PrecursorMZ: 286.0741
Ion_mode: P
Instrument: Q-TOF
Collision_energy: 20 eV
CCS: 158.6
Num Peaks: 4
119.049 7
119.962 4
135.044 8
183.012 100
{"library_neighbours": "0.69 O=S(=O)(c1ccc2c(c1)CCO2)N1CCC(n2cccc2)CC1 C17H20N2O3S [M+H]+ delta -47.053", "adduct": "[M+H]+", "formula": "C12H15NO5S", "precursor_ion": "C12H16NO5S+", "smiles": "CC(C(=O)O)N(C)S(=O)(=O)c1ccc2c(c1)CCO2"}
